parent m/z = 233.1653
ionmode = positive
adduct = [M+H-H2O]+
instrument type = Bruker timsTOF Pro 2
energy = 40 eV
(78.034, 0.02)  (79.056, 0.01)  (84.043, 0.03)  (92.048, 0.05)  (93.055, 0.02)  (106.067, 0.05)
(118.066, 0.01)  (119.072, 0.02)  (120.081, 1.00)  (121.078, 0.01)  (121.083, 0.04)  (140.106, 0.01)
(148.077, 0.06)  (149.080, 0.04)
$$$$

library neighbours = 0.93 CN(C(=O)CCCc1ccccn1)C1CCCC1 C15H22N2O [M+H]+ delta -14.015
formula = C14H22N2O2
groups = amide; alcohol; pyridine
smiles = CC(C)C(O)CNC(=O)CCCc1ccccn1
